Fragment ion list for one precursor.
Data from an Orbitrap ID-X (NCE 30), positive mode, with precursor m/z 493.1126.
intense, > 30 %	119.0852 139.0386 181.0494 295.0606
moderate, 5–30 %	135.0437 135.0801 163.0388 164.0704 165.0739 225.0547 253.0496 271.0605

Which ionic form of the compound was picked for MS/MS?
[M+H]+
Formula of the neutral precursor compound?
C26H20O10
Which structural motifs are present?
carboxylic acid, ester, phenol, benzene ring, furan
Identity:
Salvianolic acid C
Suggested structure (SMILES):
O=C(C=Cc1ccc(O)c2oc(-c3ccc(O)c(O)c3)cc12)OC(Cc1ccc(O)c(O)c1)C(=O)O
Name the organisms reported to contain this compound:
Salvia miltiorrhiza, Salvia prionitis and 3 more
